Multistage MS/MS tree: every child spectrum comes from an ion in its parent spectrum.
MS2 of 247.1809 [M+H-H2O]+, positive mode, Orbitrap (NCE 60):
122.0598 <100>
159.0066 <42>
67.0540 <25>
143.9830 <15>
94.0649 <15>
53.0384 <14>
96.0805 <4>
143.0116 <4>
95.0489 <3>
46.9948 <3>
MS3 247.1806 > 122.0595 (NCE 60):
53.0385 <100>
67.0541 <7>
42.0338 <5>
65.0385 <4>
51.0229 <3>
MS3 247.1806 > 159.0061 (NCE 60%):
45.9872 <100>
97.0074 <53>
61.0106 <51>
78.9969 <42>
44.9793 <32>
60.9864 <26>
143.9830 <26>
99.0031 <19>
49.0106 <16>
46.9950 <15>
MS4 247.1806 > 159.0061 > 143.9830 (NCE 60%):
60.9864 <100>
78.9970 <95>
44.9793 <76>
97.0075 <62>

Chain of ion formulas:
C15H23N2O+ -(C8H15N)-> C7H8NO+
1. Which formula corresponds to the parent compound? C15H24N2O2
2. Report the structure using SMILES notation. Cc1ccc(C(=O)NCC2(O)CCCCCC2)n1C
